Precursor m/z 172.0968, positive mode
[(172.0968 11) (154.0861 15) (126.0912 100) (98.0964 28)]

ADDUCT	[M+H]+
FORMULA	C8H13NO3
FRAGMENTS	154.0861 C8H12NO2+, 126.0912 C7H12NO+, 98.0964 C6H12N+
NEUTRAL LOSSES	H2O (water) to 154.0861; CH2O2 (formic acid (or H2O + CO)) to 126.0912
SMILES	C(C(=O)O)N1CCCCCC1=O
INSTRUMENT	Orbitrap ID-X
COLLISION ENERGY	20% (normalized)
